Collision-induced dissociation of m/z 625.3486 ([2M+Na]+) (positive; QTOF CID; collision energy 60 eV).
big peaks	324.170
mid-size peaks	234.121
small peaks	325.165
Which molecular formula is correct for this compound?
C17H23N3O2
Structural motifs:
imide; pyrazole
Assigned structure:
O=C1CC2(CCCC2)C(=O)N1Cc1ccn(C2CCCC2)n1
